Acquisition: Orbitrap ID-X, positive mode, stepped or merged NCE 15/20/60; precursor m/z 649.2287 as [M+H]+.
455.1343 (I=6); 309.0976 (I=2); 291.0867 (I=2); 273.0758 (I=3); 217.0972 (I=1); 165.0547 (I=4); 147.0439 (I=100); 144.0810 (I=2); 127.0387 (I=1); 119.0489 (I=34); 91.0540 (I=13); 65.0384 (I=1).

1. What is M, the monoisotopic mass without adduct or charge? 648.2207
2. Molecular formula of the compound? C35H36O12
3. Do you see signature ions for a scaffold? 147.0439 = coumaroyl acylium; 91.0540 = benzyl/tropylium
4. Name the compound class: Phenylpropanoids and polyketides > Cinnamic acids and derivatives > Hydroxycinnamic acids and derivatives
5. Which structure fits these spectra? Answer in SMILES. CC1CC(OC2OC(COC(=O)C=Cc3ccc(O)cc3)C(OC(=O)C=Cc3ccc(O)cc3)C(O)C2O)Cc2cc(O)cc(O)c21
6. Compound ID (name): feroxin B
